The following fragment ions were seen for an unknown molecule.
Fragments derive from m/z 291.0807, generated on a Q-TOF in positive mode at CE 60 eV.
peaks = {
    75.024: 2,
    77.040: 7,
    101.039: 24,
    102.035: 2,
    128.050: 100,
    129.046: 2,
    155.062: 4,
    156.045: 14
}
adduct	[M+H]+
neutral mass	290.0725
precursor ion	C14H15N2O3S+
formula	C14H14N2O3S
groups	amide; benzene ring; pyridine
smiles	O=C(NC1CCS(=O)(=O)C1)c1cccc2cccnc12
